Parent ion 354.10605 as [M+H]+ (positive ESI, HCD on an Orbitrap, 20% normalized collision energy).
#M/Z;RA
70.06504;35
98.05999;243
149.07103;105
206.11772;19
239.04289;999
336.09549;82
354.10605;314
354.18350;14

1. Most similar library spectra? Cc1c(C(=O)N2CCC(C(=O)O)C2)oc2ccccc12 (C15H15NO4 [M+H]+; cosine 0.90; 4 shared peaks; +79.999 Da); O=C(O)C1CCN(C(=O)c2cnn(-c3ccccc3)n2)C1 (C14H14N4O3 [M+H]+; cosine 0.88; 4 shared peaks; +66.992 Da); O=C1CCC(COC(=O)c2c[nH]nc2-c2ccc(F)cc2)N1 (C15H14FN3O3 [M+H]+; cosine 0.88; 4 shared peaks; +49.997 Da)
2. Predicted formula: C16H14F3N3O3
3. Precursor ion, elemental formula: C16H15F3N3O3+
4. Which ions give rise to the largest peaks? 336.09549 C16H13F3N3O2+; 239.04289 C11H6F3N2O+; 98.05999 C5H8NO+; 70.06504 C4H8N+
5. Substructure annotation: carboxylic acid, amide, benzene ring, pyrrolidine, pyrazole, trifluoromethyl
6. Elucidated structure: c1ccc(-n2ccc(C(F)(F)F)n2)cc1C(=O)N1CCC(C(=O)O)C1
